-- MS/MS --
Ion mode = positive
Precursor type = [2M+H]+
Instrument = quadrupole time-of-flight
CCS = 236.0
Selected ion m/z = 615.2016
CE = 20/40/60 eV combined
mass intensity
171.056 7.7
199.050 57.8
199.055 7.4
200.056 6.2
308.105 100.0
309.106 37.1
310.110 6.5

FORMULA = C17H13N3O3
FRAGMENTS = 308.105 C17H14N3O3+; 199.050 C11H7N2O2+; 171.056 C10H7N2O+
SMILES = O=C(Nc1ccccc1O)c1cccc(Oc2cnccn2)c1
